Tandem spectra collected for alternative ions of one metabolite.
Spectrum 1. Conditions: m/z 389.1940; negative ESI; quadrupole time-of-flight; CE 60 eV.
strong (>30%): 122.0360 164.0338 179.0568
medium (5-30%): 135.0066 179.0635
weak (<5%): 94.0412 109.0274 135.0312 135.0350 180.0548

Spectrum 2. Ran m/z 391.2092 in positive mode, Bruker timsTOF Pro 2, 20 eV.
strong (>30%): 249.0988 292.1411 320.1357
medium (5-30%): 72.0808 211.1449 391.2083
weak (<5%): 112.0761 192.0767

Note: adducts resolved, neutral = 390.2013 from 389.1940 as [M-H]-; 390.2019 from 391.2092 as [M+H]+.
{"formula": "C18H26N6O4", "fragments": "from the [M-H]- precursor, 179.0568 C7H7N4O2-; 135.0312 C5H3N4O-", "smiles": "CC(NC(=O)CCCn1cnc2c1c(=O)n(C)c(=O)n2C)C(=O)N1CCCC1"}
